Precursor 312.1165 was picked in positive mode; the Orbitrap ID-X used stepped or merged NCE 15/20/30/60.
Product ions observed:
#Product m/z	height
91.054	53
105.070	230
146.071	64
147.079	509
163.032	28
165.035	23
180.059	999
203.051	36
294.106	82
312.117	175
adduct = [M+H]+
formula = C17H17N3OS
groups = amide, benzene ring, thiophene, pyrazole
name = N-[2-METHYL-5-(1H-PYRAZOL-5-YL)THIOPHEN-3-YL]-3-PHENYLPROPANAMIDE
smiles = Cc1sc(-c2ccn[nH]2)cc1NC(=O)CCc1ccccc1
